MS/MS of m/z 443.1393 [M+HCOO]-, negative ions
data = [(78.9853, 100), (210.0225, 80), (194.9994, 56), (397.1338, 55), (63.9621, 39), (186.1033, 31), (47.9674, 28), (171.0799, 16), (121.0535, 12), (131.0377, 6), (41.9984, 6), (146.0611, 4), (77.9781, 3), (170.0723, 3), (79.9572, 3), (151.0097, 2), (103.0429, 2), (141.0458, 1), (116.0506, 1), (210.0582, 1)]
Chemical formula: C20H22N4O3S. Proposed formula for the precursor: C21H23N4O5S-. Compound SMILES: Cc1nn(C)c(NC(=O)Nc2ccc(CS(C)(=O)=O)cc2)c1-c1ccccc1. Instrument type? Orbitrap ID-X, MSn scans merged into one pseudo-MS2. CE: stepped or merged NCE 15/20/40/60.
